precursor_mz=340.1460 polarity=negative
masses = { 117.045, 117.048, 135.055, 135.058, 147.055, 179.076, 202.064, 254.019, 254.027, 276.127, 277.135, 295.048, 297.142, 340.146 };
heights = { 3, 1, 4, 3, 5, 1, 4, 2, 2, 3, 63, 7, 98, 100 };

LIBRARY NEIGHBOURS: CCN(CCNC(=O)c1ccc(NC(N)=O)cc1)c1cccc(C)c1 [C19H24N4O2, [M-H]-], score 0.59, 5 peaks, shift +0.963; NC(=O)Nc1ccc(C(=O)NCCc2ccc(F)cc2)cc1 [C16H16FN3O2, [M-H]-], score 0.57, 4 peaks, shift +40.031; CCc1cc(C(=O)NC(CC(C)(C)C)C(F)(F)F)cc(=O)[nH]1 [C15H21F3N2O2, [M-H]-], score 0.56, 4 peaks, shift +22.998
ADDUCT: [M-H]-
NEUTRAL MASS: 341.1540
CANDIDATE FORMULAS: C12H28N3O4PS (-1.6 ppm), C19H20FN3O2 (-2.0 ppm), C13H28ClN3O3S (-2.1 ppm), C19H23N3OS (-8.5 ppm); 43 CHNOPSFCl formulas within 10 ppm
FORMULA: C19H20FN3O2
SMILES: NC(=O)Nc1cccc(C(=O)N2CCCC2Cc2ccc(F)cc2)c1
INSTRUMENT: Bruker timsTOF Pro 2
COLLISION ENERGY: 20/40/60 eV combined
CCS: 180.1
